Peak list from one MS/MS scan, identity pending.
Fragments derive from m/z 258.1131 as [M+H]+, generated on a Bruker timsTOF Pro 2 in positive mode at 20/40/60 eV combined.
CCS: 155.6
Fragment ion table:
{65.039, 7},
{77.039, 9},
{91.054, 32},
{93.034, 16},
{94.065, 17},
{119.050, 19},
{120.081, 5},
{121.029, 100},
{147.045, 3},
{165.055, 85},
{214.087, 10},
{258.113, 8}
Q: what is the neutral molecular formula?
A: C15H15NO3
Q: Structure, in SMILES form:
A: O=C(Nc1ccccc1)c1ccccc1OCCO
